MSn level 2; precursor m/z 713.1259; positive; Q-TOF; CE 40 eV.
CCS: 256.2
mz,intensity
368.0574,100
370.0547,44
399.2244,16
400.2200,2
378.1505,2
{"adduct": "[2M+Na]+", "formula": "C17H13ClFN3O2", "precursor_ion": "C34H26Cl2F2N6NaO4+"}
